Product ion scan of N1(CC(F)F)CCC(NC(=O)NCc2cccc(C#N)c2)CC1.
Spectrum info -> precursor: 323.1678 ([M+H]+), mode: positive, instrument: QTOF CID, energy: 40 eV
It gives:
Intense: 148.0938 [C7H12F2N+] | Moderate: 92.0310 [C3H4F2N+], 94.0466 [C3H6F2N+], 116.0498 [C8H6N+], 120.0623 [C5H8F2N+], 146.0779 [C7H10F2N+], 191.0991 [C8H13F2N2O+]
CCS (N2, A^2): 171.1
